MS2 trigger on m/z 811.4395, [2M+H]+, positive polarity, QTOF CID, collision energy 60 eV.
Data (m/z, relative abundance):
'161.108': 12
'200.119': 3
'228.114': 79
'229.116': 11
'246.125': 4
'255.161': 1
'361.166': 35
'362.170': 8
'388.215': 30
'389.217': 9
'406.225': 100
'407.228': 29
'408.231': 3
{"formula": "C23H27N5O2", "smiles": "CCNC(=O)c1ccc(C)c(NC(=O)c2cc(C)nc3c2nc2n3CCCCC2)c1"}
